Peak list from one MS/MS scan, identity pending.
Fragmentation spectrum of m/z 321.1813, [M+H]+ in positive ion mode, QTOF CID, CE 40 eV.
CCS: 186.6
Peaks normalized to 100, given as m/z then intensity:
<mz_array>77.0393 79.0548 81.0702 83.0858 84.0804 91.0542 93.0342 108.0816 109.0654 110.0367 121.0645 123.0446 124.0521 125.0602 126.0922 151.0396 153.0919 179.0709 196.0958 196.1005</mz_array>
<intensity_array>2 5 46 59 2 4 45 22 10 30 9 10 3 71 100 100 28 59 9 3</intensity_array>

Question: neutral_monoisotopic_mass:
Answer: 320.1736
Question: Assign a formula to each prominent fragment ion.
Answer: 151.0396 C8H7O3+, 126.0922 C7H12NO+, 125.0602 C7H9O2+
Question: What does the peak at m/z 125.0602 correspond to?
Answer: C7H9O2+
Question: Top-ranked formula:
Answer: C17H24N2O4
Question: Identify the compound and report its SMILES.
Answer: CCOc1ccc(C(=O)NC2CCC(C(N)=O)CC2)cc1OC
